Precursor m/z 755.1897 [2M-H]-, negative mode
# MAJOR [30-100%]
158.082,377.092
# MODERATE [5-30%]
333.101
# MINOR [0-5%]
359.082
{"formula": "C18H19ClN2O5", "fragments": "377.092 C18H18ClN2O5-; 333.101 C17H18ClN2O3-; 158.082 C7H12NO3-", "rdbe": "10", "groups": "carboxylic acid; amide; benzene ring; aryl chloride", "smiles": "O=C(O)CN(C(=O)Cc1coc(-c2ccc(Cl)cc2)n1)C1CCOCC1", "instrument": "Bruker timsTOF Pro 2", "collision_energy": "20/40/60 eV combined", "ccs": "265.3"}
